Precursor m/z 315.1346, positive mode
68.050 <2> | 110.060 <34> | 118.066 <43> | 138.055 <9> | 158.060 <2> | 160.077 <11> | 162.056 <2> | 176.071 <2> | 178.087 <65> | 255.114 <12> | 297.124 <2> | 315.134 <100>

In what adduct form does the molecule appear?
[M+H]+
Neutral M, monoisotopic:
314.1267
Predicted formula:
C17H18N2O4
Major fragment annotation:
178.087 C10H12NO2+, 118.066 C8H8N+, 110.060 C6H8NO+
List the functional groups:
carboxylic acid; amide; benzene ring
Which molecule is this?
2-{1-[2-(3,5-dimethyl-1,2-oxazol-4-yl)acetyl]-2,3-dihydro-1H-indol-3-yl}acetic acid
Top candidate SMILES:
Cc1noc(C)c1CC(=O)N1CC(CC(=O)O)c2ccccc21
Instrument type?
Bruker timsTOF Pro 2
Energy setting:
20 eV
CCS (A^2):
173.3
